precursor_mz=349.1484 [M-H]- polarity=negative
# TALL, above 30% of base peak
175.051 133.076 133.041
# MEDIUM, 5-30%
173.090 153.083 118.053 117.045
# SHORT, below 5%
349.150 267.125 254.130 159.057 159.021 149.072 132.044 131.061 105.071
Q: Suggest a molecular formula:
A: C17H20F2N4O2
Q: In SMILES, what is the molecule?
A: CC(=O)Nc1cccc(NC(=O)c2nn(CC(C)C)cc2C(F)F)c1
Q: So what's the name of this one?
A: 4-(difluoromethyl)-N-(3-acetamidophenyl)-1-(2-methylpropyl)-1H-pyrazole-3-carboxamide
Q: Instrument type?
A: Bruker timsTOF Pro 2
Q: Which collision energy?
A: 40 eV
Q: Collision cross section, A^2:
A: 192.0
